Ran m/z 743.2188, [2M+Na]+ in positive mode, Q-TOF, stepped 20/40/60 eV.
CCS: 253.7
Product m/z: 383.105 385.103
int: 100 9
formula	C18H20N2O4S
